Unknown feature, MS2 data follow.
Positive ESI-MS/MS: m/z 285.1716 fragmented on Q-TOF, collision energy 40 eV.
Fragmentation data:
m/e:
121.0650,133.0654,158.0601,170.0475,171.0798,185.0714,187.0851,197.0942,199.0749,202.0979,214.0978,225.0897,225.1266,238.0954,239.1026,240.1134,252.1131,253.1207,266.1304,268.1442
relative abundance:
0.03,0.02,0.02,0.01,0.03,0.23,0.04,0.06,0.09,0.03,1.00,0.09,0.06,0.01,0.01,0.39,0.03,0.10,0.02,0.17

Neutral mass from [M+H]+: 285.1716 - 1.0073 = 284.1643 Da.
Only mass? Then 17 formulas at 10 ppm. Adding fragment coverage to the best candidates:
C8H22ClFN8 +1.1 ppm, 88%
C13H21FN4O2 -1.9 ppm, 27%
C16H20N4O +2.2 ppm, 95%
C8H24N6O3S +4.4 ppm, 93%
C11H20F4N4 +6.7 ppm, 38%
Result: C16H20N4O (+2.2 ppm, RDBE 9). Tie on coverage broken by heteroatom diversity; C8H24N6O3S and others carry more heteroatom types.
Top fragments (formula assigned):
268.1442 C16H18N3O+, loss of ammonia (H3N)
253.1207 C15H15N3O+, loss of CH6N
252.1131 C15H14N3O+, loss of CH7N
240.1134 C14H14N3O+, loss of C2H7N
225.0897 C13H11N3O+, loss of C3H10N
214.0978 C12H12N3O+, loss of C4H9N
199.0749 C11H9N3O+, loss of C5H12N
187.0851 C11H11N2O+, loss of C5H10N2
185.0714 C11H9N2O+, loss of C5H12N2
ID: COc1ccc(-c2ccnc(N3CCC(N)CC3)n2)cc1  FORMULA: C16H20N4O
